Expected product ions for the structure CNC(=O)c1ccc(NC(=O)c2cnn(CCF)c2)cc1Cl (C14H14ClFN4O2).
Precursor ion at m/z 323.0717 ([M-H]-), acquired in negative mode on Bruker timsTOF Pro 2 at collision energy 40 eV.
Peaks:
s [30-100%]: [90.0354 [C6H4N-], 147.0561 [C8H7N2O-], 183.0335 [C8H8ClN2O-]]
m [5-30%]: [93.0466, 113.0514 [C5H6FN2-], 126.0113 [C6H5ClN-], 132.0324]
w [0-5%]: [151.9900 [C7H3ClNO-]]
Collision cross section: 179.9
